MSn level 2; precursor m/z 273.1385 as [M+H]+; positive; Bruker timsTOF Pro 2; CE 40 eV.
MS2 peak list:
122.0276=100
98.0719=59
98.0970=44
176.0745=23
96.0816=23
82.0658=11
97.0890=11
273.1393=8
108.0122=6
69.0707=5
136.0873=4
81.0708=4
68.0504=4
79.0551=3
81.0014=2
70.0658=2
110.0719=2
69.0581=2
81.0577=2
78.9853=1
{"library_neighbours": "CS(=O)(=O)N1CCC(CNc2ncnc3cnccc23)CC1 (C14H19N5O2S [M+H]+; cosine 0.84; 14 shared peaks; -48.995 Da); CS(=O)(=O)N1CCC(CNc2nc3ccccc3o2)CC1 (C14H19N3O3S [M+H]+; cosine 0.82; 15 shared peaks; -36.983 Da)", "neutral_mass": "272.1307", "formula": "C11H20N4O2S", "smiles": "Cc1nc(C)n(CC2CCCN(S(C)(=O)=O)C2)n1"}
